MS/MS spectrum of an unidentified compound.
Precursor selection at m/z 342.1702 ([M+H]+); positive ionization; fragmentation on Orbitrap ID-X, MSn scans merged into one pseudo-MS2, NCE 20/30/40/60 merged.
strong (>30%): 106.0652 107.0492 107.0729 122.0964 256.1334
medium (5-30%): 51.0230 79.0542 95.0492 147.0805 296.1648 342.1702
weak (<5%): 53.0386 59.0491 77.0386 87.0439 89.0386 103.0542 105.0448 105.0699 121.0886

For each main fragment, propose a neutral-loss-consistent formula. 256.1334 C16H18NO2+; 122.0964 C8H12N+; 107.0729 C7H9N+; 107.0492 C7H7O+; 106.0652 C7H8N+. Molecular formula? C20H23NO4. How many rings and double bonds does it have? 10. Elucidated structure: Cc1cc(C)cc(NC(=O)Cc2ccc(OC(C)(C)C(=O)O)cc2)c1. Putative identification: Efaproxiral.
